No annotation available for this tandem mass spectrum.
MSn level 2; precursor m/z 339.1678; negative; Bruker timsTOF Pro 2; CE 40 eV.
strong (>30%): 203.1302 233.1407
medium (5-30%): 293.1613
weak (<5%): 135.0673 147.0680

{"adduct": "[M+HCOO]-", "formula": "C14H22N4O3", "smiles": "OCC1CCCN(c2cc(NC3COCC3O)ncn2)C1"}
